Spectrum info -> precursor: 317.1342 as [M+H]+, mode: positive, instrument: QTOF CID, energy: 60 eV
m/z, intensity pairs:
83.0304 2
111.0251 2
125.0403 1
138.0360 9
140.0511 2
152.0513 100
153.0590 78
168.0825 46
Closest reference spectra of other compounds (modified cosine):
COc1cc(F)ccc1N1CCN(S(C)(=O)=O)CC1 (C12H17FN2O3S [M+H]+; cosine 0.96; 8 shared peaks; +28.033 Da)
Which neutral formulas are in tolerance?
C11H22F2N2O4S (+0.3 ppm), C10H20F3N4O2P (-2.1 ppm), C14H21FN2O3S (+3.9 ppm), C11H19F3N2O5 (+7.3 ppm); 52 CHNOPSFCl formulas within 10 ppm
So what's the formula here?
C14H21FN2O3S
Looking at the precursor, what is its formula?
C14H22FN2O3S+
Peak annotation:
168.0825 C9H11FNO+; 152.0513 C8H7FNO+; 138.0360 C7H5FNO+
SMILES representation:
CCCS(=O)(=O)N1CCN(c2ccc(F)cc2OC)CC1
